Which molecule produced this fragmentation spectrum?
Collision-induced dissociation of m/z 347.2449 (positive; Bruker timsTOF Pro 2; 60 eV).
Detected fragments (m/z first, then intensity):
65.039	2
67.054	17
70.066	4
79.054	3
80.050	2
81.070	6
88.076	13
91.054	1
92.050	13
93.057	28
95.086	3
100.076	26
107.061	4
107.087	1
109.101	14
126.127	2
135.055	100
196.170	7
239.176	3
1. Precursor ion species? [M+H]+
2. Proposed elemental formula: C19H30N4O2
3. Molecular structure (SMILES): O=C(NCc1ccncc1)NCC1(CN2CCOCC2)CCCCC1
